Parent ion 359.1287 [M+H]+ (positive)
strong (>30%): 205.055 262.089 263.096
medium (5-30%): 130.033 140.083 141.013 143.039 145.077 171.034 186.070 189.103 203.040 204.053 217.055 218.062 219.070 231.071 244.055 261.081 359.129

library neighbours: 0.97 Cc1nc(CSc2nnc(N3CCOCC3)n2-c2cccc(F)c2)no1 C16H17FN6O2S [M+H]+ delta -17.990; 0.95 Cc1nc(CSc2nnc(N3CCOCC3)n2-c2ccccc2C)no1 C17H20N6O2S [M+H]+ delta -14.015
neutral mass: 358.1212
candidate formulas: C16H18N6O2S (+0.6 ppm), C15H19F5O4 (+3.0 ppm), C18H24F2OS2 (-6.3 ppm), C14H28Cl2N2O2S (-9.6 ppm); 96 CHNOPSFCl formulas within 10 ppm
formula: C16H18N6O2S
rdbe: 11
smiles: Cc1nc(CSc2nnc(N3CCOCC3)n2-c2ccccc2)no1
instrument: Bruker timsTOF Pro 2
collision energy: 40 eV
ccs: 182.5
